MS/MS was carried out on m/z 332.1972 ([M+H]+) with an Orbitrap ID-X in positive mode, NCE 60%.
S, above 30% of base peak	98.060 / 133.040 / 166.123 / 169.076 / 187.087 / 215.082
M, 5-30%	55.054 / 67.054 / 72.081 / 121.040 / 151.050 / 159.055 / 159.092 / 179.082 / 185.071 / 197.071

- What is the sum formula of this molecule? C18H25N3O3
- Which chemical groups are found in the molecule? ester; amide; pyridine; piperidine; pyrrolidine
- In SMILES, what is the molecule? CCOC(=O)c1cccnc1N1CCC(C(=O)N2CCCC2)CC1
